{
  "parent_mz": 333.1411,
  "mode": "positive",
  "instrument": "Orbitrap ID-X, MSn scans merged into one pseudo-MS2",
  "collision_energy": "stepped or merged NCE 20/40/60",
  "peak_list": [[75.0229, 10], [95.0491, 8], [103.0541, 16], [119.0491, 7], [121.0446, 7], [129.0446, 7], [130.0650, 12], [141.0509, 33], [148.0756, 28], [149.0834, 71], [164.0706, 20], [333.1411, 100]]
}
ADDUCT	[M+H]+
FORMULA	C18H18F2N2O2
SMILES	O=C(NCCc1cccc(F)c1F)c1cc(=O)[nH]c2c1CCCC2
